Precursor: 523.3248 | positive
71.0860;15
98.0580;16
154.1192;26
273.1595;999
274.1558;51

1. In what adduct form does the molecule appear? [2M+Na]+
2. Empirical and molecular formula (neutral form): C14H22N2O2
3. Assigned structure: Cc1cc(C)c(CNC(=O)NCC(C)O)c(C)c1
4. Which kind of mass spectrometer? Bruker timsTOF Pro 2
5. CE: 40 eV
6. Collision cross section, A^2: 226.1
